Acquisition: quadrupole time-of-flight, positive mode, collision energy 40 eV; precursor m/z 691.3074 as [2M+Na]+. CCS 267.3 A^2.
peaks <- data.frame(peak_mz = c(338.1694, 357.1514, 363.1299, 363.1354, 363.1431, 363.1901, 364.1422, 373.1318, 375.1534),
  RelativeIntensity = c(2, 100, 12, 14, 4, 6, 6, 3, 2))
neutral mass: 334.1605
formula: C17H20F2N4O
